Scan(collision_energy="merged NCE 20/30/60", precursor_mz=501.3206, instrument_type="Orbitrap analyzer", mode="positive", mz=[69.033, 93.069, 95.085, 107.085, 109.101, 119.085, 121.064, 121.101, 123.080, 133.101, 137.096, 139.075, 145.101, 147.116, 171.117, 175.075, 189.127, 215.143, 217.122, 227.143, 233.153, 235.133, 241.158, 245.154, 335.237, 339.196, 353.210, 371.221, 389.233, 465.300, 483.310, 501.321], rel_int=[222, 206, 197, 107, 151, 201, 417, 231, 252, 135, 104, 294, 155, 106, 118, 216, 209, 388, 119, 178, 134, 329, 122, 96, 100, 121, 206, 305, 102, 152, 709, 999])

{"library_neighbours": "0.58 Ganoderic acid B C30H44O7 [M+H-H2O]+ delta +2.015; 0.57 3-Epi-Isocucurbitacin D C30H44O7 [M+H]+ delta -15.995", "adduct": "[M+H-H2O]+", "formula": "C30H46O7", "fragments": "483.310 C30H43O5+, 215.143 C15H19O+, 121.064 C8H9O+", "neutral_losses": "H2O (water) to 483.310", "np_class": "Terpenoids / Triterpenoids", "groups": "carboxylic acid, ketone, alcohol, steroid-type tetracycle", "name": "Ganoderic Acid C2", "smiles": "C12=C(C(O)CC3C1(C)CCC(O)C3(C)C)C1(C)C(O)CC(C(C)CC(=O)CC(C)C(=O)O)C1(C)CC2=O", "main_family": "Ganodermataceae"}
